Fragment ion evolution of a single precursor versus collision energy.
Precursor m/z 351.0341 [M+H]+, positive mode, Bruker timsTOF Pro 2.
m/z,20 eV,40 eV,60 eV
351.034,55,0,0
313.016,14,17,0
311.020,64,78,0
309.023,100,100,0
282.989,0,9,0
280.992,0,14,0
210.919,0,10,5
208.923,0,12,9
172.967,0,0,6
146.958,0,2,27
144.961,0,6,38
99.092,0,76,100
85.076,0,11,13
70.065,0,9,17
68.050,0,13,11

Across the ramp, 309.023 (C11H15Cl2N2O2S+) is the base peak at the low end and 99.092 (C5H11N2+) at the high end.
So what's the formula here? C13H16Cl2N2O3S. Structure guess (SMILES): CC(=O)N1CCCN(S(=O)(=O)c2cc(Cl)cc(Cl)c2)CC1.
